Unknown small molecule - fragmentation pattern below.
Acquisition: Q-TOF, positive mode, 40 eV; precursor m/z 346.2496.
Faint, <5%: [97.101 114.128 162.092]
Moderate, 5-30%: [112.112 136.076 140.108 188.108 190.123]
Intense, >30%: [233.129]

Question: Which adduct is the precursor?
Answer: [M+H]+
Question: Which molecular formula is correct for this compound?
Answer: C20H31N3O2
Question: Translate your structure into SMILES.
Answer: CCC1CC(C)CN1C(=O)NCC1CCN(c2ccccc2OC)C1
